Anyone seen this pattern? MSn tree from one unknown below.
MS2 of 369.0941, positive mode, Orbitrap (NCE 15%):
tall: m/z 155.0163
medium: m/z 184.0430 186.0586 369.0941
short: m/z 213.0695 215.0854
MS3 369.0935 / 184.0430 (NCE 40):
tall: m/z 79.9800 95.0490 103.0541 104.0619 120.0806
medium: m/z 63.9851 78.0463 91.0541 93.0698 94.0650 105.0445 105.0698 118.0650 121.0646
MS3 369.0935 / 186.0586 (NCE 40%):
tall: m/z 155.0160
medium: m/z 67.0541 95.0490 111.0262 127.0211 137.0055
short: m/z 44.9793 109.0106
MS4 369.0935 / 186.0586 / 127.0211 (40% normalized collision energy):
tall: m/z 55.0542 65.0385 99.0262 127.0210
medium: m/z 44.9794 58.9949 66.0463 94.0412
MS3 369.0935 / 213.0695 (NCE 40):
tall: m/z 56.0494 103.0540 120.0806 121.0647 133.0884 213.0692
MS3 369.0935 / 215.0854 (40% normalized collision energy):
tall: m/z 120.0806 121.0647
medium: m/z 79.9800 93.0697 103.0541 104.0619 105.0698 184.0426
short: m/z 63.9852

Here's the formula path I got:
C16H21N2O4S2+, minus C8H11NO2S gives C8H10NO2S+
C16H21N2O4S2+, minus C8H9NO2S gives C8H12NO2S+, minus C2H5NO gives C6H7OS+
C16H21N2O4S2+, minus C7H8O2S gives C9H13N2O2S+
C16H21N2O4S2+, minus C7H6O2S gives C9H15N2O2S+
{"adduct": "[M+H]+", "formula": "C16H20N2O4S2", "smiles": "Cc1sc(C(=O)O)cc1CN(C)C(C)c1ccc(S(N)(=O)=O)cc1"}
